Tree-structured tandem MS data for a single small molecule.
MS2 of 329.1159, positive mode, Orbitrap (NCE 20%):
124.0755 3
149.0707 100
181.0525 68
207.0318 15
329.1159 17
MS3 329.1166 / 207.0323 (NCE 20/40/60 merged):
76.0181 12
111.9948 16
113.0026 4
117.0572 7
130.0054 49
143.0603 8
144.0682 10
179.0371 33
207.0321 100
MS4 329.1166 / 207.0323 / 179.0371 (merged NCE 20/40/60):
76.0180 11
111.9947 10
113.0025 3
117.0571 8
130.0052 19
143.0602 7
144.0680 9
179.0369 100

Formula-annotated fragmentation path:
C17H18ClN4O+, minus C7H10N2 gives C10H8ClN2O+, minus CO gives C9H8ClN2+
1. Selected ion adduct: [M+H]+
2. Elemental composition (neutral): C17H17ClN4O
3. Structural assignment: CCc1nc2ccc(Cl)cn2c1C(=O)NCc1cc(C)ccn1
